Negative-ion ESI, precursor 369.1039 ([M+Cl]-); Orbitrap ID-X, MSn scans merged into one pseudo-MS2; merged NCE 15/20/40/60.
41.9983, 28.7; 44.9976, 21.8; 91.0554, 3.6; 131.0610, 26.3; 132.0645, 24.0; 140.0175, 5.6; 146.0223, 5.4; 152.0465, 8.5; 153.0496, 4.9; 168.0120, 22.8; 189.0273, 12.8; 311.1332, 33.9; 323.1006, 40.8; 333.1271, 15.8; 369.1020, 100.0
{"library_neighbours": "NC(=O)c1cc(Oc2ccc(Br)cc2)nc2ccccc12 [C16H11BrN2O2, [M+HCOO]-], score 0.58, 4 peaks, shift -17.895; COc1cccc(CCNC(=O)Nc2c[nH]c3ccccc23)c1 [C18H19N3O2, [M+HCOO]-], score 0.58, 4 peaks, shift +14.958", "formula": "C17H22N2O3S", "neutral_losses": "ClH (hydrogen chloride) to 333.1271", "diagnostic_ions": "41.9983 = cyanate", "smiles": "CCCCOc1ccc(NC(=O)NCC(O)c2cccs2)cc1"}
